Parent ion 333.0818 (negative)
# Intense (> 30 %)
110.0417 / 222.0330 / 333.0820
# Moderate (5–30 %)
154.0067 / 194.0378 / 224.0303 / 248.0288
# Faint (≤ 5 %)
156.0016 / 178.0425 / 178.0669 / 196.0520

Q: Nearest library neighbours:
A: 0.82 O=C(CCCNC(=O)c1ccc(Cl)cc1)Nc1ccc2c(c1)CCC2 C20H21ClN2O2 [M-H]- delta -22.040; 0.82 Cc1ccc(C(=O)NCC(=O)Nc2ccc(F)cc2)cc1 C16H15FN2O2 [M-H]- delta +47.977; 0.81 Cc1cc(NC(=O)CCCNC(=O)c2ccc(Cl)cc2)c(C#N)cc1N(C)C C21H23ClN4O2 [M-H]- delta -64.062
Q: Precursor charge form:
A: [M-H]-
Q: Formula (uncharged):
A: C17H16ClFN2O2
Q: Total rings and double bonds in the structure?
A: 10
Q: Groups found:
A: amide, benzene ring, aryl fluoride, aryl chloride
Q: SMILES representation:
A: O=C(CCCNC(=O)c1ccc(Cl)cc1)Nc1ccc(F)cc1
Q: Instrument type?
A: Bruker timsTOF Pro 2
Q: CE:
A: 20 eV
Q: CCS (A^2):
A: 177.1
